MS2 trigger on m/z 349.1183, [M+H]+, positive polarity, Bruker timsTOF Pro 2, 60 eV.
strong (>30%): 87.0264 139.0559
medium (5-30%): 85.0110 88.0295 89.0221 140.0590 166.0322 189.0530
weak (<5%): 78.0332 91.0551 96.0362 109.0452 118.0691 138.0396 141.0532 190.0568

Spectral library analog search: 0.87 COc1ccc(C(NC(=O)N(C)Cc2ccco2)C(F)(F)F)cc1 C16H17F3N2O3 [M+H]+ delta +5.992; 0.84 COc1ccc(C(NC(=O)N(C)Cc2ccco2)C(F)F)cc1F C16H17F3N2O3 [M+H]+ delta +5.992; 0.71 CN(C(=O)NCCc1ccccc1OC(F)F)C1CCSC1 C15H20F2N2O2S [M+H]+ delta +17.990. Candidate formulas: C12H17F5N2O4 (+0.5 ppm), C15H19F3N2O2S (-2.6 ppm), C14H25N2O2PS2 (+4.4 ppm), C8H13F5N8O2 (+8.2 ppm); 99 CHNOPSFCl formulas within 10 ppm. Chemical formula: C15H19F3N2O2S. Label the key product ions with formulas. 189.0530 C9H8F3O+, 87.0264 C4H7S+, 85.0110 C4H5S+. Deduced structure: COc1ccc(C(NC(=O)N(C)C2CCSC2)C(F)(F)F)cc1.
